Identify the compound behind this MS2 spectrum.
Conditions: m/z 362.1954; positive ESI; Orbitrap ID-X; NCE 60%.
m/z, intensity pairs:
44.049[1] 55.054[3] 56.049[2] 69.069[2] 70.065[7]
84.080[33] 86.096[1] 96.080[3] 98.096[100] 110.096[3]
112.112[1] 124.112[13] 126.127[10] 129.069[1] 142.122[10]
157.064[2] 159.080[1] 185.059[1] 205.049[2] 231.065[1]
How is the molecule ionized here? [M+H]+. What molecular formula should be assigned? C20H27NO5. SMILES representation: CCOC(=O)c1oc2cccc(OCC(O)CN3CCCCC3)c2c1C.
